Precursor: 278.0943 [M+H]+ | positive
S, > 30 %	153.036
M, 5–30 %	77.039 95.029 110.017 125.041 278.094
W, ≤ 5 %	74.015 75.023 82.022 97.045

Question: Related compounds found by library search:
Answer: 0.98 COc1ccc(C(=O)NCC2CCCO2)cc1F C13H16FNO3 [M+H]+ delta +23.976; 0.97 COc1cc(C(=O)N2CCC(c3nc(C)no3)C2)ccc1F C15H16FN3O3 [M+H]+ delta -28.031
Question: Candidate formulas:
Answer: C13H12FN3O3 (+2.7 ppm), C11H17FNO4P (-3.2 ppm), C11H14F3N3S (+3.5 ppm), C11H12ClN7 (+9.9 ppm); 33 CHNOPSFCl formulas within 10 ppm
Question: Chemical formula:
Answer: C13H12FN3O3
Question: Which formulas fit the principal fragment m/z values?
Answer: 153.036 C8H6FO2+, 125.041 C7H6FO+, 95.029 C6H4F+
Question: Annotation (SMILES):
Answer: COc1cc(C(=O)Nc2cc(C)[nH]c(=O)n2)ccc1F
Question: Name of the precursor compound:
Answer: 4-fluoro-3-methoxy-N-(6-methyl-2-oxo-1,2-dihydropyrimidin-4-yl)benzamide
Question: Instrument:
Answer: Bruker timsTOF Pro 2
Question: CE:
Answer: 20/40/60 eV combined
